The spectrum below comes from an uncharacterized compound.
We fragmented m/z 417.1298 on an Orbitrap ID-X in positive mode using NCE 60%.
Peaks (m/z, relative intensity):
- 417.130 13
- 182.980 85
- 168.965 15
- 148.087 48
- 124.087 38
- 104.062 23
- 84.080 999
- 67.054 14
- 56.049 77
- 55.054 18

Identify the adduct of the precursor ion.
[M+H]+
Interpreted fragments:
182.980 C8H8Br+, 148.087 C8H10N3+, 124.087 C6H10N3+, 84.080 C5H10N+, 56.049 C3H6N+
What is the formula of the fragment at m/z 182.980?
C8H8Br+
Key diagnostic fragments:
84.080 = tetrahydropyridinium (piperidine type)
Chemical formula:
C20H25BrN4O
List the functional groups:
amide; benzene ring; piperidine; pyrimidine; aryl bromide
Connectivity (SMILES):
CN(c1ncc(C)cn1)C1CCCN(C(=O)CCc2ccccc2Br)C1
